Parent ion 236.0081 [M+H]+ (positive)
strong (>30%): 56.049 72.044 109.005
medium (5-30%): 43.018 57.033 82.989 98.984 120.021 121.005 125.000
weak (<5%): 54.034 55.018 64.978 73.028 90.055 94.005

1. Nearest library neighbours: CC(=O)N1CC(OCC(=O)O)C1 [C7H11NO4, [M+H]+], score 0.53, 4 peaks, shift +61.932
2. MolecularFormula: C3H11NO7P2
3. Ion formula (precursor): C3H12NO7P2+
4. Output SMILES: NCCC(O)(P(=O)(O)O)P(=O)(O)O
5. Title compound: Pamidronic acid
6. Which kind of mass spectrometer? Orbitrap ID-X
7. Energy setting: 60% (normalized)
